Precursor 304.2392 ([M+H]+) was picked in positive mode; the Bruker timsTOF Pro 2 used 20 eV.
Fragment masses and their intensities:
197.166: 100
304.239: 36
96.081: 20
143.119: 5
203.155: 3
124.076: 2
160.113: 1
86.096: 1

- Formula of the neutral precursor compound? C18H29N3O
- Top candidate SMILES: Cc1ccccc1NC1CCN(CC(=O)NCC(C)C)CC1
